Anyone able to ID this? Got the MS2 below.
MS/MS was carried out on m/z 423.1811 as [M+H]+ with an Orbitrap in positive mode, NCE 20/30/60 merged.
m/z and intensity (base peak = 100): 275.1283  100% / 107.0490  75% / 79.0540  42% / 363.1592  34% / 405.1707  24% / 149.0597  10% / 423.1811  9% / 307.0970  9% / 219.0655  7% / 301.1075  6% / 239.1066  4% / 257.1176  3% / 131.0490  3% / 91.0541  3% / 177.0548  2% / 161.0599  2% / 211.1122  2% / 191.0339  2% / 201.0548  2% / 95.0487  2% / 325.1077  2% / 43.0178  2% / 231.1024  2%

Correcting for [M+H]+, the parent compound comes out at 423.1811 - 1.0073 = 422.1738 Da.
With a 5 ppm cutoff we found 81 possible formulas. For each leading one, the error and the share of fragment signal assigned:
C18H26N6O4S +0.5 ppm, 100%
C22H27FO7 -0.6 ppm, 86%
C16H28FN4O6P +1.8 ppm, 95%
C25H26O6 +2.1 ppm, 100%
Candidate C25H26O6 preferred (+2.1 ppm, RDBE 13); candidates such as C18H26N6O4S achieve the same coverage only with more heteroatom kinds.
Peak-by-peak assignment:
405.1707 C25H25O5+, loss of water (H2O)
363.1592 C23H23O4+, loss of acetic acid (C2H4O2)
275.1283 C16H19O4+, loss of C9H8O2
149.0597 C9H9O2+, loss of C16H18O4
79.0540 C6H7+, loss of C19H20O6
Q: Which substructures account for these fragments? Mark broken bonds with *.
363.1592 *C(c1ccccc1)c1c2c(c(O)c3c1OC(C)C(C)C3=O)C=CC(C)(C)O2
275.1283 *c1c2c(c(O)c3c1OC(C)C(C)C3=O)C=CC(C)(C)O2
149.0597 *C(CC(=O)O)c1ccccc1
79.0540 *c1ccccc1
Top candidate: 3-[(7S,8S)-5-hydroxy-2,2,7,8-tetramethyl-6-oxo-7,8-dihydropyrano[3,2-g]chromen-10-yl]-3-phenylpropanoic acid, C25H26O6, SMILES CC1Oc2c(c(O)c3c(c2C(CC(=O)O)c2ccccc2)OC(C)(C)C=C3)C(=O)C1C
What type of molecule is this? Organoheterocyclic compounds > Benzopyrans > 1-benzopyrans
Isolated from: Calophyllum polyanthum, Calophyllum membranaceum and others
